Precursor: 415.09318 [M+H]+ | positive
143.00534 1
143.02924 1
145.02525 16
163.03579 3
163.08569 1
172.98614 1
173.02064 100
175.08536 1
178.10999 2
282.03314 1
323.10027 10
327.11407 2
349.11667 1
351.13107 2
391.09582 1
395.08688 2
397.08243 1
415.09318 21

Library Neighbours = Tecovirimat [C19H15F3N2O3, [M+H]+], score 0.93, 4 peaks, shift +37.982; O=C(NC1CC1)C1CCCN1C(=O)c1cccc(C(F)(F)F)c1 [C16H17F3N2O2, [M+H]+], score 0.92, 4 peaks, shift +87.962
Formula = C18H17F3N2O4S
Precursor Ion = C18H18F3N2O4S+
Smiles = COc1ccc(N2CCCS2(=O)=O)cc1NC(=O)c1cccc(C(F)(F)F)c1
Instrument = Orbitrap ID-X
Collision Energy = stepped or merged NCE 20/30/60
